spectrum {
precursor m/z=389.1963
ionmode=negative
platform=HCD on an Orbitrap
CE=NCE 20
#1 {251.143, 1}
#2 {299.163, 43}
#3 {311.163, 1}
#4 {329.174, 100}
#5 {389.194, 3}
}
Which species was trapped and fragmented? [M-H]-. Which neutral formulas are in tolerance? C17H31ClN4O4 (+0.5 ppm), C22H30O6 (-1.7 ppm), C19H22N10 (+1.8 ppm); 37 CHNOPSFCl formulas within 5 ppm. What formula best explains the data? C22H30O6. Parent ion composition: C22H29O6-. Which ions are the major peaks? 329.174 C20H25O4-; 299.163 C19H23O3-. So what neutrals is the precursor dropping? C2H4O2 (acetic acid) to 329.174. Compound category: Prenol lipids / Diterpenoids. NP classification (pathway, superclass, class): Terpenoids / Diterpenoids / Colensane and Clerodane diterpenoids. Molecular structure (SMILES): CC(=O)OC1C=C(C(=O)O)C2(CO)CCC(C)C(C)(CCc3ccoc3)C2C1. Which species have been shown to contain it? Baccharis halimifolia.
